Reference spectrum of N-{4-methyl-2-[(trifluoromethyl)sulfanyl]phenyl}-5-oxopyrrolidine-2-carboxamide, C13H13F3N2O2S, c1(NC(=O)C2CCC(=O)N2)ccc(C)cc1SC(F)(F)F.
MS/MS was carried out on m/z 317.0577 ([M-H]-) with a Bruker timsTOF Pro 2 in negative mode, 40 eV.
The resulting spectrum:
Large [above 30% of base peak] | 164.017; 137.031; 100.968
Medium [5-30%] | 166.013; 206.026
Small [below 5%] | 317.058; 136.023; 148.021
